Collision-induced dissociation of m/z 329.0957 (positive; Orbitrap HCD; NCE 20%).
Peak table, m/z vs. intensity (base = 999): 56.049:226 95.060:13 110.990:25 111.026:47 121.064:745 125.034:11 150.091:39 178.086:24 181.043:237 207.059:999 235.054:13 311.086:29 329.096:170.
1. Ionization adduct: [M+H]+
2. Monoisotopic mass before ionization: 328.0882
3. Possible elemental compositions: C17H16N2O3S (+0.8 ppm), C15H18F2N2S2 (+1.5 ppm), C15H18FO5P (+2.5 ppm), C14H14F6O2 (-4.2 ppm); 39 CHNOPSFCl formulas within 5 ppm
4. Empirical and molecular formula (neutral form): C17H16N2O3S
5. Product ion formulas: 207.059 C10H11N2OS+; 181.043 C8H9N2OS+; 121.064 C8H9O+
6. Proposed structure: CC(Oc1ccccc1)C(=O)NCc1cc(-c2cccs2)on1
